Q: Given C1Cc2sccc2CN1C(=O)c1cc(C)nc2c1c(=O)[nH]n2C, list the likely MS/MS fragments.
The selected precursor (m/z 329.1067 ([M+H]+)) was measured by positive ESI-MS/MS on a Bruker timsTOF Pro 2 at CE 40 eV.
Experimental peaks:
77.0386 (5), 79.0545 (11), 106.0530 (2), 107.0606 (5), 109.0398 (4), 123.0268 (100, C7H7S+), 125.0227 (7), 134.0719 (8, C7H8N3+), 138.0366 (3, C7H8NS+), 149.0584 (7), 162.0667 (31, C8H8N3O+), 163.0741 (23), 164.0822 (25, C8H10N3O+), 190.0618 (69, C9H8N3O2+), 191.0933 (8, C9H11N4O+), 192.0771 (3, C9H10N3O2+), 206.0482 (4), 219.0878 (53, C10H11N4O2+), 311.0943 (4, C16H15N4OS+)
